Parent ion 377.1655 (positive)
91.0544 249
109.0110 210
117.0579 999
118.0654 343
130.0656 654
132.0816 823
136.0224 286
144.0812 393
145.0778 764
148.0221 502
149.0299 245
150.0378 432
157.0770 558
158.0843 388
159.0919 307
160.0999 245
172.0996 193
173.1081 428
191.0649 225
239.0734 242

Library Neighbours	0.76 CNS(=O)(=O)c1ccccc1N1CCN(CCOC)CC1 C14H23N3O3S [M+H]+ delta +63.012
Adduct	[M+H]+
Candidate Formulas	C10H26ClFN8O2S (+2.7 ppm), C18H24N4O3S (+3.5 ppm), C17H23F3N2O4 (-7.4 ppm), C12H21FN8O5 (-9.8 ppm); 98 CHNOPSFCl formulas within 10 ppm
Formula	C18H24N4O3S
Smiles	NS(=O)(=O)c1ccccc1N1CCN(Cc2noc3c2CCCC3)CC1
Instrument	Bruker timsTOF Pro 2
Collision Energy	60 eV
Ccs	188.9
